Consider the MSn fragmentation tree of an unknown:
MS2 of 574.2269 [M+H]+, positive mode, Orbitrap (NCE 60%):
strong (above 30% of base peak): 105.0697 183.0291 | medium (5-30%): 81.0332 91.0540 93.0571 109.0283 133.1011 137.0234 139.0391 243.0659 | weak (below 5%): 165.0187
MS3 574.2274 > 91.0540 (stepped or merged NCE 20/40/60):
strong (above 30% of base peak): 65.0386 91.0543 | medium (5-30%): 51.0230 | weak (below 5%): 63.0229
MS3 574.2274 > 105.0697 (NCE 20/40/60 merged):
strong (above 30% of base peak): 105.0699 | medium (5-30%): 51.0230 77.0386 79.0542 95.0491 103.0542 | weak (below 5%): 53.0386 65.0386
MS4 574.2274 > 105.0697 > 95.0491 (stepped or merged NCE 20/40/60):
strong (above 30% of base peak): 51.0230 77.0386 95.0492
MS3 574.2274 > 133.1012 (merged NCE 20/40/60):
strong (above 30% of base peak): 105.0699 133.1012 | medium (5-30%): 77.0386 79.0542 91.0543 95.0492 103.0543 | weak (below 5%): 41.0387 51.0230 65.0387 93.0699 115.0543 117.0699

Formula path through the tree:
C33H36NO6S+ -(C26H29NO6S)-> C7H7+
C33H36NO6S+ -(C25H27NO6S)-> C8H9+
C33H36NO6S+ -(C23H23NO6S)-> C10H13+
Q: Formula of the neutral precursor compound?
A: C33H35NO6S
Q: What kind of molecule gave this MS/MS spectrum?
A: Anilides
Q: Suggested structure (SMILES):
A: CC(C)c1ccccc1Cc1cc(C(=O)Nc2ccc(S(=O)(=O)c3ccccc3C(C)(C)C)cc2)c(O)c(O)c1O
Q: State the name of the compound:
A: TW-37
